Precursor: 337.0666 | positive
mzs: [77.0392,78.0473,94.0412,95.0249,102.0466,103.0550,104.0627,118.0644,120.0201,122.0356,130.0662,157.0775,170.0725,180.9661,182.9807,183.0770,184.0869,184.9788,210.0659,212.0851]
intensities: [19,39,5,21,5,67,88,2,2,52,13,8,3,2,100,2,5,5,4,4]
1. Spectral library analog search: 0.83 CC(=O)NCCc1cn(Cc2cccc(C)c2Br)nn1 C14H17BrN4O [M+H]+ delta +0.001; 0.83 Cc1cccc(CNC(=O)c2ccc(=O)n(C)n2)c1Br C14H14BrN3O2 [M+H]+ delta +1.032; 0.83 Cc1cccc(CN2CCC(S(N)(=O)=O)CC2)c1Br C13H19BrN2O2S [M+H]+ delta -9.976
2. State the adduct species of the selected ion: [M+H]+
3. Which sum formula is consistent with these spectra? C14H17BrN4O
4. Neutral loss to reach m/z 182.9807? C6H10N4O
5. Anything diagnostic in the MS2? 77.0392 = phenyl
6. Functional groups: amide, benzene ring, pyrazole, aryl bromide
7. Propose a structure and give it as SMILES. c1(C(=O)N(C)C)cn[nH]c1NCc1cccc(C)c1Br
8. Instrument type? Bruker timsTOF Pro 2
9. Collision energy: 60 eV
10. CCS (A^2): 169.0
